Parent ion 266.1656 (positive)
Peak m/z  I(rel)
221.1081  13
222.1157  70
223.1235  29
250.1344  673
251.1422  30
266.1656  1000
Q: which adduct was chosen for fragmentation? [M+H]+
Give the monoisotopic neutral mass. 265.1579
Possible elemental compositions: C17H19N3 (+1.6 ppm), C14H20FN3O (-2.7 ppm), C7H17F2N9 (+3.1 ppm), C9H23N5O2S (+4.1 ppm)
State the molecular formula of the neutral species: C17H19N3
What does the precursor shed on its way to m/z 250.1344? CH4
RDB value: 10
Assigned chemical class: Organoheterocyclic compounds > Quinolines and derivatives > Benzoquinolines
Structure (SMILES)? CN(C)c1ccc2cc3ccc(N(C)C)cc3nc2c1
What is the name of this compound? Acridine orange
Instrument: Orbitrap ID-X
Which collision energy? NCE 20/60 merged
